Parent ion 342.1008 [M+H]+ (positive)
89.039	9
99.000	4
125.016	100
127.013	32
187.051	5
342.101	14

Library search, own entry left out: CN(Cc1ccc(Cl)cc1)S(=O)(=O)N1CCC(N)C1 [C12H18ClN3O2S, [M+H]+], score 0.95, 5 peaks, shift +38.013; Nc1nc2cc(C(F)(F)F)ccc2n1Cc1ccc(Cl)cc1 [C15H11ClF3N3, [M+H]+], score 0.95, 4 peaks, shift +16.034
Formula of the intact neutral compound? C18H16ClN3O2
Fragment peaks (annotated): 187.051 C10H7N2O2+, 125.016 C7H6Cl+, 89.039 C7H5+
What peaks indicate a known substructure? 125.016 = chlorobenzyl
SMILES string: Cc1noc(-c2ccc(C(=O)N(C)Cc3ccc(Cl)cc3)cc2)n1
State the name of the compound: N-[(4-chlorophenyl)methyl]-N-methyl-4-(3-methyl-1,2,4-oxadiazol-5-yl)benzamide
Instrument: Bruker timsTOF Pro 2
Collision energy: 20/40/60 eV combined
Collision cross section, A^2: 187.2
